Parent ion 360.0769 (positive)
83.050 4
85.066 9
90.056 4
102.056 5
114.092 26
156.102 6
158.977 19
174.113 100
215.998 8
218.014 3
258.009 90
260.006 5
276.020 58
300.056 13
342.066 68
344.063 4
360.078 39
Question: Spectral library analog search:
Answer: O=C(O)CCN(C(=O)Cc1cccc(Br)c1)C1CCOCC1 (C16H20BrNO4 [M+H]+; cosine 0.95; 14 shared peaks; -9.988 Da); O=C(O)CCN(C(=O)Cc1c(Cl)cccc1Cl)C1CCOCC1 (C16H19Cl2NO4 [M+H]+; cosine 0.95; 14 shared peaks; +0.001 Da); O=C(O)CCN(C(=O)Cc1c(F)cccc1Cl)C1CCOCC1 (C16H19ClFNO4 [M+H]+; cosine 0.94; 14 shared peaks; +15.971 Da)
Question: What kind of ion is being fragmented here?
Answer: [M+H]+
Question: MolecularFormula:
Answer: C16H19Cl2NO4
Question: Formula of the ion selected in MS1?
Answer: C16H20Cl2NO4+
Question: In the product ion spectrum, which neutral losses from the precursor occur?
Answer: H2O (water) to 342.066
Question: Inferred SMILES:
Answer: O=C(O)CCN(C(=O)Cc1ccc(Cl)c(Cl)c1)C1CCOCC1
Question: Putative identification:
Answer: 3-[2-(3,4-dichlorophenyl)-N-(oxan-4-yl)acetamido]propanoic acid
Question: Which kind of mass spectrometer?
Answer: Bruker timsTOF Pro 2
Question: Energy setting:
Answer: 20 eV
Question: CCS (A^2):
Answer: 179.9
